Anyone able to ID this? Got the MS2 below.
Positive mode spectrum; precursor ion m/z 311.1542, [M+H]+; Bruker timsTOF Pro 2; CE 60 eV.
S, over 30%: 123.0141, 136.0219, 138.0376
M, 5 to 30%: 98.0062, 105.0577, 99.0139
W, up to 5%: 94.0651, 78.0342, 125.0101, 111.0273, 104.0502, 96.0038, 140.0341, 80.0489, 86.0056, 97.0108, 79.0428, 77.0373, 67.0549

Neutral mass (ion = [M+H]+): 311.1542 - 1.0073 = 310.1469 Da.
formula_candidates=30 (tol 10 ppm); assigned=C14H22N4O2S; error=+1.9 ppm; rdbe=6
Fragment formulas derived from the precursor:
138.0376 C7H8NS+, loss of C7H15N3O2
136.0219 C7H6NS+, loss of C7H17N3O2
123.0141 C6H5NS+, loss of C8H18N3O2
99.0139 C4H5NS+, loss of C10H18N3O2
98.0062 C4H4NS+, loss of C10H19N3O2
94.0651 C6H8N+, loss of C8H15N3O2S
78.0342 C5H4N+, loss of C9H19N3O2S
Substructures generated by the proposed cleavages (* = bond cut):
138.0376 *C(c1nccs1)C1CC1
136.0219 *C(c1nccs1)C1CC1
99.0139 *C(*)c1nccs1
98.0062 *C(*)c1nccs1
The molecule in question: 2-({[cyclopropyl(1,3-thiazol-2-yl)methyl]carbamoyl}amino)-N-(2-methylpropyl)acetamide (C14H22N4O2S), SMILES CC(C)CNC(=O)CNC(=O)NC(c1nccs1)C1CC1.
